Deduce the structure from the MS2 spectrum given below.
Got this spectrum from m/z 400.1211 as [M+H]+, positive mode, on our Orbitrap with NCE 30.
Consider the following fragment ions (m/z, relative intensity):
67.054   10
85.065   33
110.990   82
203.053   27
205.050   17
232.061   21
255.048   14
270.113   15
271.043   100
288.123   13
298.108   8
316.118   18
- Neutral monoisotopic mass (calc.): 399.1140
- Parent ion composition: C21H22NO5S+
- Determine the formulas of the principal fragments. 316.118 C17H18NO5+, 271.043 C15H11O3S+, 232.061 C12H10NO4+, 110.990 C5H3OS+, 85.065 C5H9O+
- Annotate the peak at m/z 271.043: C15H11O3S+
- The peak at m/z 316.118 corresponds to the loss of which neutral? C4H4S
- Determine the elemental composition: C21H21NO5S
- How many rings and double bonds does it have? 12
- functional_groups: lactam; ketone; methoxy; benzene ring; thiophene
- Elucidated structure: O(C)c1cccc(C2C(C(=O)c3cccs3)=C(O)C(=O)N2CC2CCCO2)c1
